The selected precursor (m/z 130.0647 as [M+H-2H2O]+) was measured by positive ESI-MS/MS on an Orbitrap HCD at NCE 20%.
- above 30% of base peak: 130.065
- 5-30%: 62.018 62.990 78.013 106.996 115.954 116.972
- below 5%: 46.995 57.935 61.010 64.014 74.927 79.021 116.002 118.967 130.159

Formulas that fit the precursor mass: C9H11NO2 (-2.6 ppm), C4H12ClN5 (+2.6 ppm). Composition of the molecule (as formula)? C9H11NO2.
